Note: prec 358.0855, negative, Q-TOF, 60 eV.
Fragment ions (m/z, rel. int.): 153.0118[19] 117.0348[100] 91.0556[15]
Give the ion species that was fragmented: [M-H]-. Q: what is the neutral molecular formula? C19H18ClNO4. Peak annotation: 153.0118 C8H6ClO-; 117.0348 C8H5O-; 91.0556 C7H7-. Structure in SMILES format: O=C(O)c1ccc(CC(=O)N2CCOC(c3cccc(Cl)c3)C2)cc1. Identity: 4-{2-[2-(3-chlorophenyl)morpholin-4-yl]-2-oxoethyl}benzoic acid.
